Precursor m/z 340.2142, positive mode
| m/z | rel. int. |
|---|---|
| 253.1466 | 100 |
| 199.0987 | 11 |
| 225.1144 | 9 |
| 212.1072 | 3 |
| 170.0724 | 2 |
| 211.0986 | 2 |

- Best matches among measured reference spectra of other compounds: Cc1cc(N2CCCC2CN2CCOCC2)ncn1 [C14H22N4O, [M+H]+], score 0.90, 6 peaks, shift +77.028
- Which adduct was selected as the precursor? [M+H]+
- Neutral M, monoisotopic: 339.2059
- Candidate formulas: C19H25N5O (+3.0 ppm), C15H30FNO6 (+3.6 ppm), C14H25F4N5 (+6.8 ppm); 21 CHNOPSFCl formulas within 10 ppm
- Formula: C19H25N5O
- Peak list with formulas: 253.1466 C15H17N4+, 225.1144 C13H13N4+, 199.0987 C11H11N4+
- Which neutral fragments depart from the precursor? C4H9NO (morpholine) to 253.1466
- Output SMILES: Cc1cc(N2CCCC2CN2CCOCC2)nc(-c2ccncc2)n1
- Instrument: Bruker timsTOF Pro 2
- Collision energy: 40 eV
- CCS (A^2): 179.8
